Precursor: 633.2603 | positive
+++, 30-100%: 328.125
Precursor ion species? [2M+Na]+
Empirical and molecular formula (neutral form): C13H18F3N3O2
Ion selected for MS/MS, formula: C26H36F6N6NaO4+
Hydrogen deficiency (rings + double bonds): 5
Instrument: Bruker timsTOF Pro 2
Energy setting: 20/40/60 eV combined
CCS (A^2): 234.6
